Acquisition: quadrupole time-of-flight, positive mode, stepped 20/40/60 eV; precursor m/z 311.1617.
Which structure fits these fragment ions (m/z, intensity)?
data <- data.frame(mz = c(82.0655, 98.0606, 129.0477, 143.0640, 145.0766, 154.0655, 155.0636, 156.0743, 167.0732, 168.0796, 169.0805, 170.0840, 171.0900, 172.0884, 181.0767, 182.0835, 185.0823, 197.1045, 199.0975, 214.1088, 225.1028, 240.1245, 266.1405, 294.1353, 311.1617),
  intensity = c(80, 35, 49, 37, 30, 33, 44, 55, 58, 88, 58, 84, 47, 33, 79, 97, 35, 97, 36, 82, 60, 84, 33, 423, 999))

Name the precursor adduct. [M+H]+. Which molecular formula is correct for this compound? C16H18N6O. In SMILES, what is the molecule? Cc1nnc2c3ccccc3c(N(C)C3CC(C(N)=O)C3)nn12.
